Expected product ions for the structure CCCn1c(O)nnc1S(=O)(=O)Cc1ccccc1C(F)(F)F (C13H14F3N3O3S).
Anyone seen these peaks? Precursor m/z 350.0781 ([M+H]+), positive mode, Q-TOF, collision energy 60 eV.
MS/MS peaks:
BIG PEAKS (over 30%): 109.0455	134.0405	159.0426 [C8H6F3+]
MID-SIZE PEAKS (5 to 30%): 119.0300	139.0357 [C8H5F2+]	161.0513
SMALL PEAKS (up to 5%): 83.0293	99.0235	128.0497	147.0357
